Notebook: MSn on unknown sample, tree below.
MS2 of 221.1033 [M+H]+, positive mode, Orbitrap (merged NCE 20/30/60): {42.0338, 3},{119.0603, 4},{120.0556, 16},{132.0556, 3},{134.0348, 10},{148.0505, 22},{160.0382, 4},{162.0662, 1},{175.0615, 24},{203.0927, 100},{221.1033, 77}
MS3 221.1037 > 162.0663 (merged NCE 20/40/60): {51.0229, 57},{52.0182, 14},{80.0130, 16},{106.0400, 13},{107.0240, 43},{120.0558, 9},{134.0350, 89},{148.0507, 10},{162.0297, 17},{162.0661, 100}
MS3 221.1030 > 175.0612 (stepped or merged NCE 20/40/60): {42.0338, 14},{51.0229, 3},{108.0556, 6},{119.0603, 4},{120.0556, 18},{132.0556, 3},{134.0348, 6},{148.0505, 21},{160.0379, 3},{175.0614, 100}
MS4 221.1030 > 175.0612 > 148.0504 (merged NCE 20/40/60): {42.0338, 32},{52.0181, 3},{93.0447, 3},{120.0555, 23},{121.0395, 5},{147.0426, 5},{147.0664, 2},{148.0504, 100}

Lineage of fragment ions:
C10H13N4O2+ -(C2H6O)-> C8H7N4O+ -(CHN)-> C7H6N3O+
Provide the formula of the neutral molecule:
C10H12N4O2
Elucidated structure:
CCn1cc(C(=O)O)c(-c2cnn(C)c2)n1
